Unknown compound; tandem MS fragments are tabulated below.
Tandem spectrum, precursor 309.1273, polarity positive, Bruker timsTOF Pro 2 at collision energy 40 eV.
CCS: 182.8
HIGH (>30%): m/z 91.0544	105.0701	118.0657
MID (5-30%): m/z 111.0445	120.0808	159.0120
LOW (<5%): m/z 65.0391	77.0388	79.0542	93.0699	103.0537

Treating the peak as [M+H]+ leaves a neutral of 309.1273 - 1.0073 = 308.1200 Da.
42 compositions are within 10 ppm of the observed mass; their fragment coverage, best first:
C13H14F2N6O +1.0 ppm, 100%
C15H18ClFN4 -1.2 ppm, 100%
C15H20N2O3S +1.8 ppm, 100%
Both C15H20N2O3S and C13H14F2N6O annotate the same product ions, yet the formula is C15H20N2O3S (+1.8 ppm, RDBE 7).
Main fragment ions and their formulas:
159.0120 C6H7O3S+, loss of C9H14N2
120.0808 C8H10N+, loss of C7H11NO3S
118.0657 C8H8N+, loss of C7H13NO3S
105.0701 C8H9+, loss of C7H12N2O3S
91.0544 C7H7+, loss of C8H14N2O3S; benzyl/tropylium
Thus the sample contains 2,5-dimethyl-N-({4-[(methylamino)methyl]phenyl}methyl)furan-3-sulfonamide (C15H20N2O3S), drawn as N(C)Cc1ccc(CNS(=O)(=O)c2cc(C)oc2C)cc1.
Alternative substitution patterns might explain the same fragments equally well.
